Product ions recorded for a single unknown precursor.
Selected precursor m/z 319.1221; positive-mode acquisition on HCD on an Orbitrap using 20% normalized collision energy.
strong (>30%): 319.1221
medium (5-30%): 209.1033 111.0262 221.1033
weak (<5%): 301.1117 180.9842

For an [M+H]+ ion, the uncharged species has mass 319.1221 - 1.0073 = 318.1148 Da.
We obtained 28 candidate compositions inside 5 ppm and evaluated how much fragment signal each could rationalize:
C15H18N4O2S -0.7 ppm, 98%
C12H16F2N4O4 +2.7 ppm, 56%
C12H19FN4O3S -4.3 ppm, 95%
On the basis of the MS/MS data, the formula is C15H18N4O2S (-0.7 ppm; 9 rings and double bonds).
Diagnostic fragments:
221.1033 C10H13N4O2+, loss of C5H6S
209.1033 C9H13N4O2+, loss of C6H6S
111.0262 C6H7S+, loss of C9H12N4O2
Rough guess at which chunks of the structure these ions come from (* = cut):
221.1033 *CNC(=O)c1cc(N2CCOCC2)ncn1
209.1033 *NC(=O)c1cc(N2CCOCC2)ncn1
111.0262 *CCc1cccs1
Conclusion: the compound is O=C(NCCc1cccs1)c1cc(N2CCOCC2)ncn1, formula C15H18N4O2S.
